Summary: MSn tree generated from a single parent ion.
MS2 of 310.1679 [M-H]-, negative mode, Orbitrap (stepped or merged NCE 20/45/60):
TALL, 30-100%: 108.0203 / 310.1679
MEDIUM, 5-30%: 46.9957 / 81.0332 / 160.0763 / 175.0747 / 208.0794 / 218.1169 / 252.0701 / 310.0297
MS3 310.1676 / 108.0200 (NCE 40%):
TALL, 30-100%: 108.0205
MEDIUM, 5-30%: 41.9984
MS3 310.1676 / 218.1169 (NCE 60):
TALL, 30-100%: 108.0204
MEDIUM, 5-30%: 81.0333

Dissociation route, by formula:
C17H20N5O-, minus C13H18N2 gives C4H2N3O-
C17H20N5O-, minus C6H6N gives C11H14N4O-
Which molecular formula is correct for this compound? C17H21N5O
Structure, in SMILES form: C1C(N)C2CC(C(=O)Nc3cnn(Cc4cccnc4)c3)CC12
